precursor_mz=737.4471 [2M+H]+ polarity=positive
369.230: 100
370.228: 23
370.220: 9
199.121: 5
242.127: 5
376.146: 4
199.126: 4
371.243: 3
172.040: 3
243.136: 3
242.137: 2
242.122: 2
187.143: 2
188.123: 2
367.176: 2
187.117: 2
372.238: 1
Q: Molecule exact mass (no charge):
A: 368.2212
Q: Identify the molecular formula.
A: C21H28N4O2
Q: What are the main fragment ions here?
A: 369.230 C21H29N4O2+, 242.127 C14H16N3O+
Q: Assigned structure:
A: Cc1ccccc1-n1nc(C)c(CNC(=O)N2CC(O)CC2C2CC2)c1C
Q: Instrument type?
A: Bruker timsTOF Pro 2
Q: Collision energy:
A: 20/40/60 eV combined
Q: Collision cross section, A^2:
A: 271.7
